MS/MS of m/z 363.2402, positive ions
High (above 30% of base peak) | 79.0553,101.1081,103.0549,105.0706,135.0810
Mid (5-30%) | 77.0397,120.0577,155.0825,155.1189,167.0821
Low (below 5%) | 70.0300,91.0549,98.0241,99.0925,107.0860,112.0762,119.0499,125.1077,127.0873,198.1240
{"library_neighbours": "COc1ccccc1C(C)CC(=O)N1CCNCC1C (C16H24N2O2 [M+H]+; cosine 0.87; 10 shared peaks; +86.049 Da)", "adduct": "[M+H]+", "candidate_formulas": "C19H30N4O3 (+3.1 ppm), C17H32F2N4S (+3.7 ppm), C12H27FN10O2 (+7.4 ppm), C24H30N2O (-8.0 ppm); 21 CHNOPSFCl formulas within 10 ppm", "formula": "C19H30N4O3", "smiles": "COc1ccccc1C(C)N(C)C(=O)NCCC(=O)N1CCN(C)CC1", "instrument": "Bruker timsTOF Pro 2", "collision_energy": "60 eV", "ccs": "187.8"}
